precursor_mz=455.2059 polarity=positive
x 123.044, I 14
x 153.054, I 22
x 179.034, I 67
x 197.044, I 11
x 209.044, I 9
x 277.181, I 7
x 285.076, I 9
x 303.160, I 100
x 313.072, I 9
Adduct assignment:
[M+H]+
Best-fit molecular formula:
C26H30O7
NPClassifier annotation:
Shikimates and Phenylpropanoids / Flavonoids
What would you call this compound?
Kushenol I
Can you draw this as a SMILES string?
c1(O)cc(O)ccc1C1Oc2c(CC(CC=C(C)C)C(=C)C)c(O)cc(OC)c2C(=O)C1O
Which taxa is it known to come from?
Sophora flavescens, Megaselia flavescens, Gentiana straminea, Gentiana macrophylla
Instrument:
Orbitrap ID-X
Collision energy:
NCE 20
